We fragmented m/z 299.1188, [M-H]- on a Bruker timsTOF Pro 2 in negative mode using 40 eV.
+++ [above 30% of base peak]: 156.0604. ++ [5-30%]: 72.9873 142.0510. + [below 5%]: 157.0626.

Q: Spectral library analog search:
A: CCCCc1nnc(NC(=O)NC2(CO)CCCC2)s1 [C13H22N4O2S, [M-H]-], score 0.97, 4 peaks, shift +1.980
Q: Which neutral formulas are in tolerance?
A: C12H20N4O3S (+1.5 ppm), C11H22ClFN2O4 (+2.9 ppm), C14H21ClN2O3 (+6.7 ppm); 37 CHNOPSFCl formulas within 10 ppm
Q: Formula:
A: C12H20N4O3S
Q: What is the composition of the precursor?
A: C12H19N4O3S-
Q: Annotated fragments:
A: 156.0604 C6H10N3S-; 142.0510 C6H8NO3-
Q: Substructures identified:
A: alcohol, urea
Q: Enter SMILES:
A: C1OCCC1(CO)NC(=O)Nc1nnc(C(C)(C)C)s1
